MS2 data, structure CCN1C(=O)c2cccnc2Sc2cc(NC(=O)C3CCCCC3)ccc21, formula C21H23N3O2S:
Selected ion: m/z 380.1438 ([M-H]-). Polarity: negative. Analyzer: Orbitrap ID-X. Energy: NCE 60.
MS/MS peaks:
mz: [41.9980,143.0527,182.0476,211.0867,236.0819,240.0227,241.0306,242.0390,268.0175,269.0618,270.0696,380.1430]
intensity: [55,15,30,31,22,10,47,12,100,17,37,10]
